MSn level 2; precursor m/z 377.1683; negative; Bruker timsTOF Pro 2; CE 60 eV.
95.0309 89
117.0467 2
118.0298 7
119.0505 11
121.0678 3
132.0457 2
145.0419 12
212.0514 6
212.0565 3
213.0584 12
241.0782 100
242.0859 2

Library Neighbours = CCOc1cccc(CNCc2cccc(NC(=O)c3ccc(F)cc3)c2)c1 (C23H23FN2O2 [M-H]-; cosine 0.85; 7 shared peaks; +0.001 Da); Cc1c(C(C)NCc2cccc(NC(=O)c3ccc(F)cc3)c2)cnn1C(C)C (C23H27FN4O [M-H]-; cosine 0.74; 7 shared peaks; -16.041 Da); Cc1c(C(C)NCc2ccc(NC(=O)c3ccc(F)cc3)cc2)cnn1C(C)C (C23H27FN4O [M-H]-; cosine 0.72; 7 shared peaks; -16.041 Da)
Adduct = [M-H]-
Neutral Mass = 378.1744
Formula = C23H23FN2O2
Fragments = 241.0782 C14H10FN2O-, 119.0505 C8H7O-, 95.0309 C6H4F-
Smiles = Fc1ccc(C(=O)Nc2cccc(CNCc3ccc(C)c(OC)c3)c2)cc1
